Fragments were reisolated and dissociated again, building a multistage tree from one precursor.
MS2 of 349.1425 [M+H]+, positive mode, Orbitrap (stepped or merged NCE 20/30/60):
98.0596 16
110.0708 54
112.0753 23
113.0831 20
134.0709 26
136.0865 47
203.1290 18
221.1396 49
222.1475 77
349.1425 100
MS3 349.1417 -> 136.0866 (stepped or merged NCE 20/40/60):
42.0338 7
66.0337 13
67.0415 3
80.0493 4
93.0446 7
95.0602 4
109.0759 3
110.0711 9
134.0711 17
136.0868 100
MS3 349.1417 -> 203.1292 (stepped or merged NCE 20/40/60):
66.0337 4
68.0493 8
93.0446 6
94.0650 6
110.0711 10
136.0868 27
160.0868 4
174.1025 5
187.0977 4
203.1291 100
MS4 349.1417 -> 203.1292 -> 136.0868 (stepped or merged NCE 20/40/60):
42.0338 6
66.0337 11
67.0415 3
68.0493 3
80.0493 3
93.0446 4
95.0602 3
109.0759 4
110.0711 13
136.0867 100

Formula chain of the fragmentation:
C17H22ClN4O2+ -(C10H12ClNO2)-> C7H10N3+
C17H22ClN4O2+ -(C6H7ClO2)-> C11H15N4+ -(C4H5N)-> C7H10N3+
{"formula": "C17H21ClN4O2", "smiles": "Cc1ccc(NCCNC(=O)C(C)(C)Oc2ccc(Cl)cc2)nn1"}
